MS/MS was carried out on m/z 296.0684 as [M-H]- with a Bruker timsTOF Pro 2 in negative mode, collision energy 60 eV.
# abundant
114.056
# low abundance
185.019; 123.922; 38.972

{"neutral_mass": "297.0768", "formula": "C14H16ClNO4", "precursor_ion": "C14H15ClNO4-", "smiles": "COc1ccc(CC(=O)N(CC(=O)O)C2CC2)c(Cl)c1"}
